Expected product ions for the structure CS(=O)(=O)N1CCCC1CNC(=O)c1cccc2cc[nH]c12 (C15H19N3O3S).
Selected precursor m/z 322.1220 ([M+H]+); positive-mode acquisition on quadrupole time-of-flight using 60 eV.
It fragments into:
89.0394 13
116.0505 100 C8H6N+
144.0456 18 C9H6NO+
Ion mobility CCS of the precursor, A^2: 171.1
